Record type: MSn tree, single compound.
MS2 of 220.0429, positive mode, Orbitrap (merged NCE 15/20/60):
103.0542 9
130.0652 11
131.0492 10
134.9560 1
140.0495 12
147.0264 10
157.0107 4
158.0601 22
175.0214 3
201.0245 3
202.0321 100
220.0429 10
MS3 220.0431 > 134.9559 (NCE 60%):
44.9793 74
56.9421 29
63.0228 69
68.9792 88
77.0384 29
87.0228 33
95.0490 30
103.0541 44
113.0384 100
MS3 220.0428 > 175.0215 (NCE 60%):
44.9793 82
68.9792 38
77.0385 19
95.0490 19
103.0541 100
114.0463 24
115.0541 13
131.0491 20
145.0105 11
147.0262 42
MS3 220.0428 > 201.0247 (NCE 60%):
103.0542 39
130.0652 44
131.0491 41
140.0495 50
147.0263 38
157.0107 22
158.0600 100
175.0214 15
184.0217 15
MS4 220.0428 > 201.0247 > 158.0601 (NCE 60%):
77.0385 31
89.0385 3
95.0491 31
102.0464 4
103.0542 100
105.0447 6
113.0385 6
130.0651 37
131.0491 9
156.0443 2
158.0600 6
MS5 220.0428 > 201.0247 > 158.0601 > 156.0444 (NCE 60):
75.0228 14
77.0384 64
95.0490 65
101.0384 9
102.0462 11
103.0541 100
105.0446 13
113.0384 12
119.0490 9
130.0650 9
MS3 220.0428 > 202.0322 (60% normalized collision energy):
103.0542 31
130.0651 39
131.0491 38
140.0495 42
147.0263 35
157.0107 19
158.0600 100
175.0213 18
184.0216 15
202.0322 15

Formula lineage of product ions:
C11H10NO2S+ -(CH3NO)-> C10H7OS+
C11H10NO2S+ -(H3O)-> C11H7NOS+
C11H10NO2S+ -(H2O)-> C11H8NOS+
Question: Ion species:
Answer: [M+H]+
Question: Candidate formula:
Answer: C11H9NO2S
Question: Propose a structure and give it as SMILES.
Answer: O=C(O)c1ncsc1Cc1ccccc1
